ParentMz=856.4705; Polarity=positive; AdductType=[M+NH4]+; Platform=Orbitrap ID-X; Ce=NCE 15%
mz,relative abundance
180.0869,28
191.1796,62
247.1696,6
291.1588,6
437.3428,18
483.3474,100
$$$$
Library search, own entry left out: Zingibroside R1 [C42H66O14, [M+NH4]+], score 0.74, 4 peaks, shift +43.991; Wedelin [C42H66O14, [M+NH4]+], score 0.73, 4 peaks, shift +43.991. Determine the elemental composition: C43H66O16. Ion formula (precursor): C43H70NO16+. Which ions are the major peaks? 483.3474 C31H47O4+, 437.3428 C30H45O2+, 291.1588 C17H23O4+, 247.1696 C16H23O2+, 191.1796 C14H23+. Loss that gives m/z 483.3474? C12H23NO12. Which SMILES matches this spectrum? COC(=O)C1(C)CCC2(C(=O)OC3OC(CO)C(O)C(O)C3O)CCC3(C)C(=CCC4C5(C)CCC(OC6OC(C(=O)O)C(O)C(O)C6O)C(C)(C)C5CCC43C)C2C1. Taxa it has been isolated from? Talinum fruticosum, Chenopodium quinoa.
